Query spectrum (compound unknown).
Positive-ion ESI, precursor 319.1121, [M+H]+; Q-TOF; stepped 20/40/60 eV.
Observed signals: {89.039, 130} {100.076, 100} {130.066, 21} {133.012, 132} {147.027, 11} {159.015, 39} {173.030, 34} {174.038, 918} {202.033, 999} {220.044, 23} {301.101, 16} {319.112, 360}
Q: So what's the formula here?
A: C16H18N2O3S
Q: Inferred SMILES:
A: Cc1nc(-c2cccc(C(=O)N3CC(O)CC3CO)c2)cs1
